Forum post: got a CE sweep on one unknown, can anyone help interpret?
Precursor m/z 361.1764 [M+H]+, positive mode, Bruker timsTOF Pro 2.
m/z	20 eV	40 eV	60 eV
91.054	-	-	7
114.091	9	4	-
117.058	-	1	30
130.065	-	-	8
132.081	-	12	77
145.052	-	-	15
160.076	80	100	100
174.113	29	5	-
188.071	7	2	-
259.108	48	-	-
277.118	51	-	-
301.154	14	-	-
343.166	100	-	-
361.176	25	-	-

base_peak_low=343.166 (C19H23N2O4+); base_peak_high=160.076 (C10H10NO+)
1. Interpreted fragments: 343.166 C19H23N2O4+, 301.154 C17H21N2O3+, 277.118 C14H17N2O4+, 259.108 C14H15N2O3+, 174.113 C8H16NO3+, 160.076 C10H10NO+, 145.052 C9H7NO+, 132.081 C9H10N+
2. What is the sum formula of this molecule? C19H24N2O5
3. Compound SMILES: C1(=O)CC(C(=O)N(CCC(=O)O)C2CCOCC2)c2ccccc2N1C
